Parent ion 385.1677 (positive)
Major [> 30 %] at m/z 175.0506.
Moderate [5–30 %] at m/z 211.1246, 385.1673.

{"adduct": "[M+H]+", "formula": "C20H21FN4O3", "precursor_ion": "C20H22FN4O3+", "fragments": "211.1246 C11H16FN2O+; 175.0506 C9H7N2O2+", "groups": "amide, methoxy, aniline nitrogen, benzene ring, piperazine, imidazole, aryl fluoride", "smiles": "COc1cc(F)ccc1N1CCN(C(=O)c2ccc3[nH]c(=O)n(C)c3c2)CC1", "instrument": "Bruker timsTOF Pro 2", "collision_energy": "20 eV", "ccs": "200.1"}
